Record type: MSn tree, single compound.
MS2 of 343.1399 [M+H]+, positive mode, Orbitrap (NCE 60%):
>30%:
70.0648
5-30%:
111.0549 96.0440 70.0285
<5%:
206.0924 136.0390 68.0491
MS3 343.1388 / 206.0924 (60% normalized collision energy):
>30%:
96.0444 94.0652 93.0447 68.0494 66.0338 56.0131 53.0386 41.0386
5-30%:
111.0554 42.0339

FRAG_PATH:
C17H19N4O4+, minus C7H7NO2 gives C10H12N3O2+
1. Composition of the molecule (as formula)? C17H18N4O4
2. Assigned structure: Cc1nccc(OC2CCN(C(=O)Nc3ccc4c(c3)OCO4)C2)n1
